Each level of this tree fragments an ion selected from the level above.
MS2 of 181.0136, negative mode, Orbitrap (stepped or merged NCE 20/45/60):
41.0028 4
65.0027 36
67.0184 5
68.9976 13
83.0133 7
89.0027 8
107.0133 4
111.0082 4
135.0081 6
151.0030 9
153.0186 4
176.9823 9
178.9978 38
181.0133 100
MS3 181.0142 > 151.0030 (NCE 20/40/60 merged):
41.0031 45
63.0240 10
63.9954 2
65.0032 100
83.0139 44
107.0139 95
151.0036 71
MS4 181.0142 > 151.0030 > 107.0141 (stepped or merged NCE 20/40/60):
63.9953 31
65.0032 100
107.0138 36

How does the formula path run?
C8H5O5- -(CH2O)-> C7H3O4- -(CO2)-> C6H3O2-
Identify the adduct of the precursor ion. [M-H]-. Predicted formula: C8H6O5. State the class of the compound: Benzenoids / Phenols. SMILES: O=Cc1c(O)cc(O)c(C=O)c1O. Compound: 2,4,6-Trihydroxyisophthalaldehyde.
